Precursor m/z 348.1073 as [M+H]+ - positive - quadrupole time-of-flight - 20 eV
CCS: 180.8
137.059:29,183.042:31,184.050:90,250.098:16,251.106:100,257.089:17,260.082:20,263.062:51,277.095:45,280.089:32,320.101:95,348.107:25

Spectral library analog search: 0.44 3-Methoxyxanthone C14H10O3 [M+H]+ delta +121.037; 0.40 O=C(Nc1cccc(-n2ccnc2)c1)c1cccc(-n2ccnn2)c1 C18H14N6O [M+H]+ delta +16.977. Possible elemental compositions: C16H12F3N5O (+1.8 ppm), C12H26ClNO4S2 (+2.4 ppm), C15H23Cl2N3S (+3.0 ppm), C10H14FN7O6 (+3.1 ppm); 81 CHNOPSFCl formulas within 10 ppm. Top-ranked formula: C16H12F3N5O. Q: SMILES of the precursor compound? O=C(NC1(C(F)(F)F)CCc2ccccc21)c1ccn2nnnc2c1.
